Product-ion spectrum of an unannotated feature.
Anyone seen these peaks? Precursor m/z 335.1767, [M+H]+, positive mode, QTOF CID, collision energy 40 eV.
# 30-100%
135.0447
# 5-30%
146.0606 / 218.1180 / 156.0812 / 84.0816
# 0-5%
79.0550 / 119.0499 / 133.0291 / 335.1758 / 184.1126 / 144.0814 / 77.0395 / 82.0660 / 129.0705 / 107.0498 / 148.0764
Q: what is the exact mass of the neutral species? 334.1681. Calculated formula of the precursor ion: C21H23N2O2+. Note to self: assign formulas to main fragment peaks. 218.1180 C13H16NO2+, 146.0606 C9H8NO+, 135.0447 C8H7O2+. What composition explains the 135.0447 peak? C8H7O2+. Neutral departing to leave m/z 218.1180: C8H7N. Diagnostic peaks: 84.0816 = tetrahydropyridinium (piperidine type); 77.0395 = phenyl. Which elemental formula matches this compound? C21H22N2O2. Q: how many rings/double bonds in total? 12. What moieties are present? carboxylic acid, tertiary amine, benzene ring, indole, piperidine. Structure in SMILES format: O=C(O)c1ccccc1CN1CCC(c2c[nH]c3ccccc23)CC1. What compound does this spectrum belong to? 2-{[4-(1H-indol-3-yl)piperidin-1-yl]methyl}benzoic acid.
